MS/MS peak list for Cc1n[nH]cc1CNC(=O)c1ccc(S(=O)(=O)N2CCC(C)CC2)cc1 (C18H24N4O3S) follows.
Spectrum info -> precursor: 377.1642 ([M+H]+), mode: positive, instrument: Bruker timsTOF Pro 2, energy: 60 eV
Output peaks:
77.039:3[C6H5+] 83.061:8[C4H7N2+] 84.081:18[C5H10N+] 94.053:5[C5H6N2+] 95.061:100[C5H7N2+] 98.097:77[C6H12N+] 104.026:6 104.050:3[C7H6N+] 105.035:3[C7H5O+] 132.081:3 174.128:4 202.123:15
